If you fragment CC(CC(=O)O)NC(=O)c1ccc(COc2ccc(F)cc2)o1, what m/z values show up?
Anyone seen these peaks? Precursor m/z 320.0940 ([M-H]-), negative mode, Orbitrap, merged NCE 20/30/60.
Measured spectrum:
STRONG, >30%: [320.094 [C16H15FNO5-], 234.057 [C12H9FNO3-], 163.056 [C10H8FO-], 110.025 [C5H4NO2-], 41.998 [CNO-]]
MEDIUM, 5-30%: [191.051 [C11H8FO2-], 135.025, 111.025 [C6H4FO-]]
